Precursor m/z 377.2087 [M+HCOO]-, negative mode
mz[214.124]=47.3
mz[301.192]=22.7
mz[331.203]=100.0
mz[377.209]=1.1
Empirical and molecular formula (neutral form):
C19H28N2O3
Identify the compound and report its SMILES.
O=C(CC1(N2CCOCC2)CCCC1)NC(CO)c1ccccc1
MS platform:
Bruker timsTOF Pro 2
CE:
20 eV
CCS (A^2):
191.9
